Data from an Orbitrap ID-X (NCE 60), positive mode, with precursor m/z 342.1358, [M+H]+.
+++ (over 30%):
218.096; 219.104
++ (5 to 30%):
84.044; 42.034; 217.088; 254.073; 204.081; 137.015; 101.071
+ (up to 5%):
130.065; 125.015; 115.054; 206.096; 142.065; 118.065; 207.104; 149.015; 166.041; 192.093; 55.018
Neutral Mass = 341.1295
Candidate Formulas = C13H21F2NO7 (-0.2 ppm), C17H24FNOS2 (+0.6 ppm), C9H18ClF2N9O (-1.7 ppm), C19H20ClN3O (-2.8 ppm), C14H22F3NO3S (+3.7 ppm); 27 CHNOPSFCl formulas within 5 ppm
Formula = C19H20ClN3O
Fragments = 254.073 C16H13ClN+; 219.104 C16H13N+; 218.096 C16H12N+; 217.088 C16H11N+; 204.081 C15H10N+; 137.015 C8H6Cl+; 84.044 C4H6NO+; 42.034 C2H4N+
Rdbe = 11
Groups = amide; secondary amine; benzene ring; indole; aryl chloride
Smiles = NC(=O)CCNCC(c1ccccc1Cl)c1c[nH]c2ccccc12
